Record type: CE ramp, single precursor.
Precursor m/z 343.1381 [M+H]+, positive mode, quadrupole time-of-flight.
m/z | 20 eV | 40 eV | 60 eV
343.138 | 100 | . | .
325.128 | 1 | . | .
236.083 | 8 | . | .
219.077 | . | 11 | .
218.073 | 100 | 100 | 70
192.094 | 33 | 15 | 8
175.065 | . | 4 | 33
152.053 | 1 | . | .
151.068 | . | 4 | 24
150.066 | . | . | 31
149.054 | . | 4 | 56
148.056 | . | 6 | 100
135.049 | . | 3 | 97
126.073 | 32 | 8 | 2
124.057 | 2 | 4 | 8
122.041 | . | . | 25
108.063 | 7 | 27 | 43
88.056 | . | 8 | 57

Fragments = 218.073 C8H10F2N3O2+, 175.065 C10H8FN2+, 151.068 C5H9F2N2O+, 126.073 C4H10F2NO+, 122.041 C4H6F2NO+, 108.063 C4H8F2N+, 88.056 C4H7FN+
Formula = C15H17F3N4O2
Smiles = Cc1cc(NC(=O)N(CCO)CC(F)F)nn1-c1cccc(F)c1
